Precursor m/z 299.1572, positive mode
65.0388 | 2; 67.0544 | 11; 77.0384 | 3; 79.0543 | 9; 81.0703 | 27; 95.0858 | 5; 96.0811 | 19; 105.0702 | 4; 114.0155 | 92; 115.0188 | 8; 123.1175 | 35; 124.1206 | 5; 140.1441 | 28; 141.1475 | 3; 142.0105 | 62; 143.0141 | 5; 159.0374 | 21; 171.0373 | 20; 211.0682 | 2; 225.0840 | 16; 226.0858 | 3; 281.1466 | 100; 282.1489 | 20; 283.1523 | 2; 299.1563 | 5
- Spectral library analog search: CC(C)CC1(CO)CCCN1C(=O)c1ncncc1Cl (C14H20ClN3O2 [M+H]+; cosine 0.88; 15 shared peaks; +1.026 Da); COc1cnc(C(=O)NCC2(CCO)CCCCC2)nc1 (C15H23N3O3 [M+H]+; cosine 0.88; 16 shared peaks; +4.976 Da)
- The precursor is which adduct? [M+H]+
- Formulas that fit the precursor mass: C18H22N2S (-1.5 ppm), C15H20F2N2O2 (+2.1 ppm), C13H25F2O3P (-3.4 ppm), C15H23FN2OS (-5.3 ppm), C10H23FN4O3S (+8.2 ppm); 25 CHNOPSFCl formulas within 10 ppm
- Elemental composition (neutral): C15H20F2N2O2
- Structure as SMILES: CC(C)CC1(CO)CCCN1C(=O)c1ncc(F)cc1F
- Which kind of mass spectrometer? Bruker timsTOF Pro 2
- CE: 20/40/60 eV combined
- CCS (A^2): 165.0
